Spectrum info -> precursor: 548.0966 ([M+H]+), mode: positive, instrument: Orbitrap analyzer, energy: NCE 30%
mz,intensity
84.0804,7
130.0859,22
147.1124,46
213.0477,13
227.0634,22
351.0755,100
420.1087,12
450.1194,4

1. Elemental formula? C23H20F2N5O5PS
2. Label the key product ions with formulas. 450.1194 C23H18F2N5OS+; 420.1087 C22H16F2N5S+
3. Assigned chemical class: Phenylpropanes
4. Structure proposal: CC(c1nc(-c2ccc(C#N)cc2)cs1)C(Cn1cncn1)(OCOP(=O)(O)O)c1ccc(F)cc1F
5. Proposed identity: Fosravuconazole
